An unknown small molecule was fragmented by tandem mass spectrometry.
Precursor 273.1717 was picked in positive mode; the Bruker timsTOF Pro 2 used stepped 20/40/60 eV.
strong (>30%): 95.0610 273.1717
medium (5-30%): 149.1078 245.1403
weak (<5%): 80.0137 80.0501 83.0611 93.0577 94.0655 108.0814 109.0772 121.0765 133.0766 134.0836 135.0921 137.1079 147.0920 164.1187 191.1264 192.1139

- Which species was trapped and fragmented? [M+H]+
- Formula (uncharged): C15H20N4O
- Propose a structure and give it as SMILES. Cc1cc(C2CCCN(C(=O)C3(C#N)CCC3)C2)n[nH]1
